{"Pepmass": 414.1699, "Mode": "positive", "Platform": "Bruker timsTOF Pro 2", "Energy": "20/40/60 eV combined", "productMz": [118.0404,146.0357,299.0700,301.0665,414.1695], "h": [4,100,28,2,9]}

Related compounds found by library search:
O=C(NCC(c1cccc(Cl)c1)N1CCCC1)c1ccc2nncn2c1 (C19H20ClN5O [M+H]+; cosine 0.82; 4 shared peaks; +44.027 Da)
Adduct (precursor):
[M+H]+
Formula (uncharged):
C21H24ClN5O2
Exercise: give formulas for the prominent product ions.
299.0700 C15H12ClN4O+; 146.0357 C7H4N3O+; 118.0404 C6H4N3+
Unsaturation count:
12
Suggested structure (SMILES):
CC1(C)CN(C(CNC(=O)c2cnn3cccnc23)c2ccc(Cl)cc2)CCO1
